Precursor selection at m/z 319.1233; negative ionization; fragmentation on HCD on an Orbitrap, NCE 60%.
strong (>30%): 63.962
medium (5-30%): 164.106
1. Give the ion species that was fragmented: [M-H]-
2. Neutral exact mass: 320.1307
3. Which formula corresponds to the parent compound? C15H20N4O2S
4. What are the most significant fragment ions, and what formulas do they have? 63.962 O2S-
5. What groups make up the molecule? sulfonamide, benzene ring, pyrimidine
6. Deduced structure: Cc1nc(N(C)C)nc(C)c1NS(=O)(=O)Cc1ccccc1
